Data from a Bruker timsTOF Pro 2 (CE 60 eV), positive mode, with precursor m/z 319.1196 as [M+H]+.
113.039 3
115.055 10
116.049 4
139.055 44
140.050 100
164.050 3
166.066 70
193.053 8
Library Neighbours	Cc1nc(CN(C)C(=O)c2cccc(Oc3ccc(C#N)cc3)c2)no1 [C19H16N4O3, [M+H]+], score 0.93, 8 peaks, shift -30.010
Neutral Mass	318.1117
Formula	C18H14N4O2
Precursor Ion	C18H15N4O2+
Rdbe	14
Smiles	c1ccc(Oc2ccc(C#N)cc2)cc1C(=O)Nc1cnn(C)c1
